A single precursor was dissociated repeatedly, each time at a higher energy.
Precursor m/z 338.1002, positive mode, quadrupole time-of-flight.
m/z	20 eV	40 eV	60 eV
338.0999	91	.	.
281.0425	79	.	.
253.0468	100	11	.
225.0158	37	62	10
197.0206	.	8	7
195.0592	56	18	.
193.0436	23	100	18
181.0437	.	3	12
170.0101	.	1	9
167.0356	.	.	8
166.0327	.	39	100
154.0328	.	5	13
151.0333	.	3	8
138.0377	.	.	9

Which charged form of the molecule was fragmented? [M+H]+
State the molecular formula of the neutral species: C15H19N3O2S2
Resolved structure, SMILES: Cc1sc2nc(CSC(C)C(=O)NC3CC3)[nH]c(=O)c2c1C
Record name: N-cyclopropyl-2-[({5,6-dimethyl-4-oxo-3H,4H-thieno[2,3-d]pyrimidin-2-yl}methyl)sulfanyl]propanamide
